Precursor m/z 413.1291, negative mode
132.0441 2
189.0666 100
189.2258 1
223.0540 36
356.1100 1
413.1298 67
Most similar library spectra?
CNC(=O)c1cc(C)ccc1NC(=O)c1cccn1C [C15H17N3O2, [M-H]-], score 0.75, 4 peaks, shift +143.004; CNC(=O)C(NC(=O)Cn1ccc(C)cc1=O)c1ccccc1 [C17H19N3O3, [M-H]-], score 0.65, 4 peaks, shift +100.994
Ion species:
[M-H]-
Neutral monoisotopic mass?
414.1362
Candidate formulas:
C20H22N4O4S (+0.5 ppm), C25H19FN2O3 (-3.8 ppm), C19H33Cl2FS2 (-5.1 ppm), C20H19FN4O5 (+5.9 ppm), C22H26ClF3S (-7.7 ppm); 186 CHNOPSFCl formulas within 10 ppm
MolecularFormula:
C20H22N4O4S
Structure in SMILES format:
O=C(NC)C(NC(=O)c1sc2nc(COC)nc(OC)c2c1C)c1ccccc1
Which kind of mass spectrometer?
Bruker timsTOF Pro 2
Collision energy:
20 eV
Collision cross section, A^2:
214.4
